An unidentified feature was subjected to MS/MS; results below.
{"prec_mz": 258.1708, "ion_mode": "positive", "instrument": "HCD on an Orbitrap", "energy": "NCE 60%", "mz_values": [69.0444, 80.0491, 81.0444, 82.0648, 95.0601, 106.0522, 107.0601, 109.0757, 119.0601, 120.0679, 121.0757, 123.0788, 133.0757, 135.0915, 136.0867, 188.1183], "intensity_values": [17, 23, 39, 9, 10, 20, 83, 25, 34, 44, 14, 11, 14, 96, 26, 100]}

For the [M+H]+ case the neutral comes to 258.1708 - 1.0073 = 257.1635 Da.
My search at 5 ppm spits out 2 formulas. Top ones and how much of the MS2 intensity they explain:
C14H19N5 -2.0 ppm, 100%
C13H23NO4 +3.2 ppm, 6%
m/z 188.1183 -> C11H14N3+ (from C14H19N5); no match within C13H23NO4.
Fragments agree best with C14H19N5, which has 8 rings plus double bonds and a -2.0 ppm error.
With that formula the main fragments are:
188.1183 C11H14N3+, loss of C3H6N2
135.0915 C8H11N2+, loss of C6H9N3
120.0679 C7H8N2+, loss of C7H12N3
107.0601 C6H7N2+, loss of C8H13N3
81.0444 C4H5N2+, loss of C10H15N3
Pieces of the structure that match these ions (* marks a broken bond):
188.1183 *C1CCN(c2nc(C)cnc2C)CC1
135.0915 *CCC(CC*)c1ncc[nH]1
107.0601 *c1nc(C)cnc1C
81.0444 *C(*)c1ncc[nH]1
Compound: Cc1cnc(C)c(N2CCC(c3ncc[nH]3)CC2)n1; Formula: C14H19N5
